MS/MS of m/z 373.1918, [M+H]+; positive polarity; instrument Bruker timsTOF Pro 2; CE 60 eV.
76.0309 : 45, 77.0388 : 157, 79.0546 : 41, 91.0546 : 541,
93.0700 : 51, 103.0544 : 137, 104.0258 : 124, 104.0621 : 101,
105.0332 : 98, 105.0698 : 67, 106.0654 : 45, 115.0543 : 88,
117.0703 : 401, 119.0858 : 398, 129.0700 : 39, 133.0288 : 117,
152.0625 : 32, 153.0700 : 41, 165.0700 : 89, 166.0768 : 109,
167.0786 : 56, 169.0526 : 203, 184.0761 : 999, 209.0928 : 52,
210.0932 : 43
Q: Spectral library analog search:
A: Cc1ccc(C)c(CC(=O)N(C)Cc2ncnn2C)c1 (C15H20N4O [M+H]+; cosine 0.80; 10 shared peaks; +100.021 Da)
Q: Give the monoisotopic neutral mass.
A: 372.1838
Q: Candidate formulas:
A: C17H24N8S (+0.2 ppm), C24H24N2O2 (+2.0 ppm), C22H23F3N2 (+8.6 ppm); 71 CHNOPSFCl formulas within 10 ppm
Q: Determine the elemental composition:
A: C24H24N2O2
Q: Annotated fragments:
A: 119.0858 C9H11+, 117.0703 C9H9+, 91.0546 C7H7+
Q: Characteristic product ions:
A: 105.0332 = benzoyl; 91.0546 = benzyl/tropylium; 77.0388 = phenyl
Q: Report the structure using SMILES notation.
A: Cc1ccccc1CCNC(=O)c1cccc(C(=O)N(C)c2ccccc2)c1
